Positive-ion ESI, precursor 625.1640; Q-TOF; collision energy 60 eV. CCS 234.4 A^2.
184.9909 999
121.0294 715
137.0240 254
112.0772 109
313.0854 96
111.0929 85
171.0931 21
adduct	[2M+H]+
formula	C13H16N2O5S
rdbe	7
smiles	CC1NC(=O)CCC1NS(=O)(=O)c1ccc2c(c1)OCO2
